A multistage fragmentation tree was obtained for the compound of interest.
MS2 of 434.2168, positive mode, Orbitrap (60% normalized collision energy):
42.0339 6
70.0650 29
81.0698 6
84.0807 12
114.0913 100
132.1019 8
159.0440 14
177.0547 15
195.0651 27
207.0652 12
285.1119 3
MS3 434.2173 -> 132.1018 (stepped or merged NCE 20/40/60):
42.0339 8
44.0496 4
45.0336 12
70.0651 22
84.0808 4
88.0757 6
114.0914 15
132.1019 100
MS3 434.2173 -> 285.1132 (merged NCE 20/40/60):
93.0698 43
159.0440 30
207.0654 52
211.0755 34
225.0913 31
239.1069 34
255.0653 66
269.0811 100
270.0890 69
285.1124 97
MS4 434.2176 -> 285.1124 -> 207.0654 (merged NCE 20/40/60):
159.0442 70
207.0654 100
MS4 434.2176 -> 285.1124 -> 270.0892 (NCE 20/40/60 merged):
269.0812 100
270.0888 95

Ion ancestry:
C23H32NO7+ -(C17H18O5)-> C6H14NO2+
C23H32NO7+ -(C6H15NO3)-> C17H17O4+ -(C6H6)-> C11H11O4+
C23H32NO7+ -(C6H15NO3)-> C17H17O4+ -(CH3)-> C16H14O4+
1. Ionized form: [M+H]+
2. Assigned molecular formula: C23H31NO7
3. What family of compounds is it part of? Organoheterocyclic compounds > Isocoumarans > Isobenzofuranones
4. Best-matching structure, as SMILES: COc1c(C)c2c(c(O)c1CC=C(C)CCC(=O)OCCN1CCOCC1)C(=O)OC2
5. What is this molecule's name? mycophenolate mofetil
